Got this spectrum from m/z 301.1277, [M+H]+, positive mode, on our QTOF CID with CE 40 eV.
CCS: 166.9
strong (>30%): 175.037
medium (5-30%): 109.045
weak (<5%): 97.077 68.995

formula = C13H15F3N4O
fragments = 175.037 C8H6F3O+
smiles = c1c(CN(C)Cc2ccc(OC(F)(F)F)cc2)nnn1C
name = methyl[(1-methyl-1H-1,2,3-triazol-4-yl)methyl]{[4-(trifluoromethoxy)phenyl]methyl}amine
